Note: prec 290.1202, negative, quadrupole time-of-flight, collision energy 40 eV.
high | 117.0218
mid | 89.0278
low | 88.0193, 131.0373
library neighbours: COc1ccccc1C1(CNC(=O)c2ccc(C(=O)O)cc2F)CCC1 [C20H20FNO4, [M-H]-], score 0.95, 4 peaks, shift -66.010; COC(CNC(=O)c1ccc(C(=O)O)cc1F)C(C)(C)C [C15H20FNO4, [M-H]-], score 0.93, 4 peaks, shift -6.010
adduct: [M-H]-
formula: C16H18FNO3
fragments: 117.0218 C7H3NO-
groups: carboxylic acid, amide, benzene ring, aryl fluoride
smiles: C(CCC1C=CCC1)NC(=O)c1ccc(C(=O)O)cc1F
